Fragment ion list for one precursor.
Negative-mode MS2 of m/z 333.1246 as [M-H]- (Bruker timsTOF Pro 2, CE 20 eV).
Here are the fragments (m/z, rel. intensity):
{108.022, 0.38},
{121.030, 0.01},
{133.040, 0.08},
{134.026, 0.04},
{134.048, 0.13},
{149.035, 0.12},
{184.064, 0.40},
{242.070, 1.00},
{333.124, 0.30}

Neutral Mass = 334.1317
Precursor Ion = C20H17N2O3-
Fragments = 242.070 C13H10N2O3-, 134.048 C7H6N2O-, 108.022 C6H4O2-
Formula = C20H18N2O3
Rdbe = 13
Groups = amide; benzene ring; pyridine
Smiles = O=C(COc1ccc(OCc2ccccc2)cc1)Nc1cccnc1
Name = 2-[4-(benzyloxy)phenoxy]-N-(pyridin-3-yl)acetamide
